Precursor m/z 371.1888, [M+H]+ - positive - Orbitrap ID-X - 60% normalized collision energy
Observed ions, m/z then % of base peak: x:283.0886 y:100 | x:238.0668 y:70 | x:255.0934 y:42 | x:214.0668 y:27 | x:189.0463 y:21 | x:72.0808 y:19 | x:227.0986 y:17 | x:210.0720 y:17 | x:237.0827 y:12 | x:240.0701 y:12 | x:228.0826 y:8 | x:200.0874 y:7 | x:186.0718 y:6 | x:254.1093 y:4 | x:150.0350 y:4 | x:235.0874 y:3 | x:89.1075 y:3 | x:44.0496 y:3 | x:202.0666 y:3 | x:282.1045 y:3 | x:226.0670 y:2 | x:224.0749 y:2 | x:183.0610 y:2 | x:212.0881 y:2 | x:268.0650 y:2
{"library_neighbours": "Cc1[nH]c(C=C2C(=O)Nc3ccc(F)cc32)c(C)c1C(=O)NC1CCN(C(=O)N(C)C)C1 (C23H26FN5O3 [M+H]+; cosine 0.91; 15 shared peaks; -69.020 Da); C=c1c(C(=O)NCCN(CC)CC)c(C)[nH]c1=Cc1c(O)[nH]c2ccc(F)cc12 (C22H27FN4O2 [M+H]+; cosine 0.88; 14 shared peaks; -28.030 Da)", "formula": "C20H23FN4O2", "fragments": "283.0886 C16H12FN2O2+; 255.0934 C15H12FN2O+; 238.0668 C15H9FNO+; 227.0986 C14H12FN2+; 72.0808 C4H10N+", "class": "Indoles and derivatives / Indolines", "smiles": "CCNCCNC(=O)c1c(C)[nH]c(C=C2C(=O)Nc3ccc(F)cc32)c1C", "name": "N-Desethyl Sunitinib"}
